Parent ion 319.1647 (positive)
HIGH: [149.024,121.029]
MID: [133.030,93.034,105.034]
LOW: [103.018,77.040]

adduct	[M+H]+
candidate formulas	C17H22N2O4 (-1.7 ppm), C17H28ClFS (-3.2 ppm), C15H27FN2S2 (-8.0 ppm), C10H22ClF3N6 (+8.7 ppm); 34 CHNOPSFCl formulas within 10 ppm
formula	C17H22N2O4
fragments	149.024 C8H5O3+; 133.030 C8H5O2+; 121.029 C7H5O2+; 105.034 C7H5O+; 103.018 C7H3O+; 93.034 C6H5O+
smiles	CC(C)C(=O)N1CCCN(C(=O)c2cccc(C(=O)O)c2)CC1
instrument	Bruker timsTOF Pro 2
collision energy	60 eV
ccs	168.7
